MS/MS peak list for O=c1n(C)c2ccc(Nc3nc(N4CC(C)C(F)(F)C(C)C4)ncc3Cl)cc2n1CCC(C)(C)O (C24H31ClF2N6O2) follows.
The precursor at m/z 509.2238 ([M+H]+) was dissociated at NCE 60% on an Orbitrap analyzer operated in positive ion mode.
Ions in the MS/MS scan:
	303.0758,999
	395.1383,505
	288.0649,452
	69.0698,343
	108.0808,280
	304.0837,229
	415.1442,209
	333.0862,198
